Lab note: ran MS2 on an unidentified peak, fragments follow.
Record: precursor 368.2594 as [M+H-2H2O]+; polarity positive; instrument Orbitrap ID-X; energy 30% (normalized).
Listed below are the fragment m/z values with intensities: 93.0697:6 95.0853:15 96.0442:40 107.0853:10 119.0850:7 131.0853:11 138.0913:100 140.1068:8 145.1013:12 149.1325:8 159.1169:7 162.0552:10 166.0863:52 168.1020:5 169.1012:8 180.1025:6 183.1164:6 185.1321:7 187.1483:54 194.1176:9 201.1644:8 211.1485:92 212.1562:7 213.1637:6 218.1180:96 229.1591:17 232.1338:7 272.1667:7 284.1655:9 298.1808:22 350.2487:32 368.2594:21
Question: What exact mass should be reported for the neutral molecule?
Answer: 403.2723
Question: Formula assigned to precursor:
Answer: C24H34NO2+
Question: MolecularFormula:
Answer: C24H37NO4
Question: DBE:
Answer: 7
Question: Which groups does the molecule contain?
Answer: lactam; ketone; alcohol; methoxy
Question: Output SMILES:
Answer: COC1CC(=O)C23C(=O)NC(CC(C)C)C2C(C)C(C)=CC3C=C(C)CCC1O
